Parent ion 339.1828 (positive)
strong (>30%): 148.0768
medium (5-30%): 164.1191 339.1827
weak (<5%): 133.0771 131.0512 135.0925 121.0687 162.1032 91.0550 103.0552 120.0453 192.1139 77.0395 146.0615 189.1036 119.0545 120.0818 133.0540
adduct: [M+H]+
formula: C19H22N4O2
precursor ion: C19H23N4O2+
rdbe: 11
smiles: CN1CCN(C(=O)C2NCCOc3ccccc32)Cc2cccnc21
instrument: Bruker timsTOF Pro 2
collision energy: 20/40/60 eV combined
